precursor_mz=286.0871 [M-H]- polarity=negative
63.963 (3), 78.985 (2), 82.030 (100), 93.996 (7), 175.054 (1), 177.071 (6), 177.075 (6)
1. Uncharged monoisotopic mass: 287.0940
2. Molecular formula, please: C11H17N3O4S
3. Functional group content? amide; sulfonamide; piperidine
4. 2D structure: Cc1cc(C(=O)N2CCCC(NS(C)(=O)=O)C2)no1
5. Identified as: N-[1-(5-methyl-1,2-oxazole-3-carbonyl)piperidin-3-yl]methanesulfonamide
6. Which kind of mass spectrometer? Bruker timsTOF Pro 2
7. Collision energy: 40 eV
8. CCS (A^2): 161.0
